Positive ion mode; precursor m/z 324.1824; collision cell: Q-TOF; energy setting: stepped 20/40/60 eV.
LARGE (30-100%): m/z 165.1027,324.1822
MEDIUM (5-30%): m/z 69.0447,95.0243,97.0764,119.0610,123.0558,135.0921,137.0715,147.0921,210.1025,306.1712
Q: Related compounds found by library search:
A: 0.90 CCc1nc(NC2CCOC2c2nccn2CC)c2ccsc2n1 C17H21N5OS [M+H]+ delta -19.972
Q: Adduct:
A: [M+H]+
Q: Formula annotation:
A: C18H21N5O
Q: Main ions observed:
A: 165.1027 C9H13N2O+; 123.0558 C6H7N2O+; 97.0764 C5H9N2+
Q: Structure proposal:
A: N(c1ncnc2c(C)cccc12)C1CCOC1c1nccn1CC
